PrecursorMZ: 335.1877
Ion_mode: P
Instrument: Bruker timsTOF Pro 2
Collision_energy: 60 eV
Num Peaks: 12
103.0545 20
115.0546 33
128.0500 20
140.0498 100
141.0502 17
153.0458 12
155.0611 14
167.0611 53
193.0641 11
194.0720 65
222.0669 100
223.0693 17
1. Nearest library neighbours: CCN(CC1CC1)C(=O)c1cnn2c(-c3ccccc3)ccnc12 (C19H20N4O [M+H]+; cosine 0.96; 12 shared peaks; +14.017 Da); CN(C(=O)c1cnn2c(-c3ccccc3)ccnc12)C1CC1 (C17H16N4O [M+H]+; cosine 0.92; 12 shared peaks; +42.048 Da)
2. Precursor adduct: [M+H]+
3. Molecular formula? C20H22N4O
4. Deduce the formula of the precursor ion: C20H23N4O+
5. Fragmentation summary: 222.0669 C13H8N3O+, 194.0720 C12H8N3+
6. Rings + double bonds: 12
7. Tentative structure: CC(C)N(C(=O)c1cnn2c(-c3ccccc3)ccnc12)C1CCC1
8. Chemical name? N-cyclobutyl-7-phenyl-N-(propan-2-yl)pyrazolo[1,5-a]pyrimidine-3-carboxamide
